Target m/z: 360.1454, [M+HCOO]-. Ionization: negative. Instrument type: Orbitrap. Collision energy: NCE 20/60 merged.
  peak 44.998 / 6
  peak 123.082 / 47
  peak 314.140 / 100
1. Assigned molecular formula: C18H21NO4
2. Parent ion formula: C19H22NO6-
3. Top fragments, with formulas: 314.140 C18H20NO4-, 123.082 C8H11O-, 44.998 CHO2-
4. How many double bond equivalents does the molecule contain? 9
5. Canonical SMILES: CCOC(=O)c1ccc(NC(=O)CCc2ccc(CC)o2)cc1
